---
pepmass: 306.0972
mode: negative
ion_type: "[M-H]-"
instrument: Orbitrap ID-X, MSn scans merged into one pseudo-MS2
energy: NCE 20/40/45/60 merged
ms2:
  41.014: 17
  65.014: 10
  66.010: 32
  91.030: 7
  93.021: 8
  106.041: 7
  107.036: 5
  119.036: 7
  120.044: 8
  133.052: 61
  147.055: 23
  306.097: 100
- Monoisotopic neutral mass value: 307.1045
- what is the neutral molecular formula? C14H12F3N5
- How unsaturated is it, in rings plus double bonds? 10
- Suggested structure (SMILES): Cc1cc(NCc2ccc(C(F)(F)F)cc2)n2ncnc2n1
